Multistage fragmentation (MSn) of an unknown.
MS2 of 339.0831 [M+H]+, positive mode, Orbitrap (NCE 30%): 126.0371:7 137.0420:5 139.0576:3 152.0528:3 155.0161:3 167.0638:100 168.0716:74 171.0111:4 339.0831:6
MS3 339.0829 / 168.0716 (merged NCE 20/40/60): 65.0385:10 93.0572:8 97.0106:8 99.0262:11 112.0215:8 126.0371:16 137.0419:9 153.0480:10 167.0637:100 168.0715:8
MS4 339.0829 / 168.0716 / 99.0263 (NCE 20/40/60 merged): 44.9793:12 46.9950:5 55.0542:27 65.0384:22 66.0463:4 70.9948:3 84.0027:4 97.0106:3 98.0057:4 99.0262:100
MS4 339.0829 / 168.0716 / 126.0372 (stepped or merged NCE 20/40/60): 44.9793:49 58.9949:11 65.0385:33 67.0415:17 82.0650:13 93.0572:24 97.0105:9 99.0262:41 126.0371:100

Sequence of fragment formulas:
C15H19N2O3S2+, minus C7H7O3S gives C8H12N2S+, minus C3H5N2 gives C5H7S+
C15H19N2O3S2+, minus C7H7O3S gives C8H12N2S+, minus C2H4N gives C6H8NS+
Determine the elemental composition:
C15H18N2O3S2
SMILES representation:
CCc1ccc(C(C)=NNS(=O)(=O)c2ccc(OC)cc2)s1
